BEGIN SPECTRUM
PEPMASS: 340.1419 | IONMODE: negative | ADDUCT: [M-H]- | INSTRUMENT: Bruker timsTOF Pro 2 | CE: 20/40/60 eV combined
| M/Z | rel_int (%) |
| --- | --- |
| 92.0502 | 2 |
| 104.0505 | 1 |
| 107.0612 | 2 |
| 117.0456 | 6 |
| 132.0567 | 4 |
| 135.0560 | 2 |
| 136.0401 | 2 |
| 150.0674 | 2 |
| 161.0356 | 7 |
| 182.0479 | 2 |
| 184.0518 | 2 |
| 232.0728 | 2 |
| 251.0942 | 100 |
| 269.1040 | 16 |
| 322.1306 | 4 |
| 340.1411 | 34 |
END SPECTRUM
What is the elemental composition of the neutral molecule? C17H19N5O3. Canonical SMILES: NC(=O)CCNC(=O)c1ccccc1NC(=O)c1cc(C2CC2)[nH]n1.
